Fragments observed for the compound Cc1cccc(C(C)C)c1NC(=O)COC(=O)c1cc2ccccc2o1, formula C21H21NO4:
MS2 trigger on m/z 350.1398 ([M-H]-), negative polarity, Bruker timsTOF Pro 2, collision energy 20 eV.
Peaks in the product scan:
117.034 / 673
161.024 / 999
232.097 / 50
350.138 / 39
